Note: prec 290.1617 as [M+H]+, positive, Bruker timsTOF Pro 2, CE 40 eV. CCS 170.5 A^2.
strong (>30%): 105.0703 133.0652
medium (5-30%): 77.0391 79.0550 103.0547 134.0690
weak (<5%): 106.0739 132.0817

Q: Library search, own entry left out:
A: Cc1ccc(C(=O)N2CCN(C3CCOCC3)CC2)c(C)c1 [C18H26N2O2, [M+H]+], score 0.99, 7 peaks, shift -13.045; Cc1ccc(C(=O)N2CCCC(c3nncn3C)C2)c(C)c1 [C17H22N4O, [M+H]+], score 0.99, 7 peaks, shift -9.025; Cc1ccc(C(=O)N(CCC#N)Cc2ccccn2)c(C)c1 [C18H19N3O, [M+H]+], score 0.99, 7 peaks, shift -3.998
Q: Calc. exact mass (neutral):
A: 289.1539
Q: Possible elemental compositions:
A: C9H22F3N5S (-1.3 ppm), C14H19N5O2 (+1.9 ppm), C11H23ClF3N3 (+4.0 ppm), C13H24ClN3O2 (-4.4 ppm), C9H19F4N5O (+6.4 ppm); 12 CHNOPSFCl formulas within 10 ppm
Q: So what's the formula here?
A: C14H19N5O2
Q: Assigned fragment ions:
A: 133.0652 C9H9O+; 105.0703 C8H9+; 103.0547 C8H7+; 79.0550 C6H7+; 77.0391 C6H5+
Q: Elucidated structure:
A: CCc1ccc(C(=O)NC(C)(COC)c2nn[nH]n2)cc1
